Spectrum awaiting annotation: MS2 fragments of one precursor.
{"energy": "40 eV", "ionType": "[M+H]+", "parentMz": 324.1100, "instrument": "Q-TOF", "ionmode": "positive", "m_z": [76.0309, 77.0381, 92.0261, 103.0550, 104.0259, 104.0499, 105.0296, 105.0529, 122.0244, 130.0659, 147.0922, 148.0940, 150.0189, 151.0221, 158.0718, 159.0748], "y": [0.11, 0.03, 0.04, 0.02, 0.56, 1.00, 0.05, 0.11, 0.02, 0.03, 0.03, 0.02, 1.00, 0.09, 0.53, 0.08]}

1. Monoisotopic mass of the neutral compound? 323.1018
2. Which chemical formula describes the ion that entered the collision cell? C16H14N5O3+
3. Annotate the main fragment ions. 158.0718 C9H8N3+, 150.0189 C7H4NO3+, 104.0499 C7H6N+, 76.0309 C6H4+
4. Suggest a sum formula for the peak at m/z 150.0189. C7H4NO3+
5. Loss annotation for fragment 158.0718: C7H6N2O3
6. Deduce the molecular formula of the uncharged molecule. C16H13N5O3
7. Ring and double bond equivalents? 13
8. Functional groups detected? amide; nitro; benzene ring
9. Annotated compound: 3-nitro-N-[(3-phenyl-1H-1,2,4-triazol-5-yl)methyl]benzamide
10. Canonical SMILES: O=C(NCc1nc(-c2ccccc2)n[nH]1)c1cccc([N+](=O)[O-])c1
